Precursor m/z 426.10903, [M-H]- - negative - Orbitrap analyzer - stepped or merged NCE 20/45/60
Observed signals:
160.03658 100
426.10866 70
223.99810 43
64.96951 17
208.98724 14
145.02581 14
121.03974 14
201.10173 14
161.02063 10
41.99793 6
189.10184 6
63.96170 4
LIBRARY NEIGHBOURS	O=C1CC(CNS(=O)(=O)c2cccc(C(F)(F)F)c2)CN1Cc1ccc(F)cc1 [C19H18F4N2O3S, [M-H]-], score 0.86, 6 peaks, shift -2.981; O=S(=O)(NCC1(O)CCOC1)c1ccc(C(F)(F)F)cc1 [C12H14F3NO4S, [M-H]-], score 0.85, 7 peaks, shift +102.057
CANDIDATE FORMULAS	C19H23ClF5NS (+0.7 ppm), C16H18F5N3O5 (-0.8 ppm), C13H22FN5O8S (-2.4 ppm), C19H20F3N3O3S (-3.4 ppm); 113 CHNOPSFCl formulas within 5 ppm
FORMULA	C19H20F3N3O3S
FRAGMENTS	201.10173 C12H13N2O-, 121.03974 C6H5N2O-, 64.96951 HO2S-
SMILES	O=C(c1ccncc1)N1CCC(CNS(=O)(=O)c2ccc(C(F)(F)F)cc2)CC1
